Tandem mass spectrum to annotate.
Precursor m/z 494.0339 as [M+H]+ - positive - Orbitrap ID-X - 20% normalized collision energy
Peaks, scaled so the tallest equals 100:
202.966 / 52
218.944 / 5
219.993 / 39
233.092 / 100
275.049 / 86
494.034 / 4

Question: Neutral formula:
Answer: C21H17Cl2N3O5S
Question: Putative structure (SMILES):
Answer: COc1ccc(NC(=O)c2ccco2)cc1NC(=S)NC(=O)c1cc(Cl)cc(Cl)c1OC
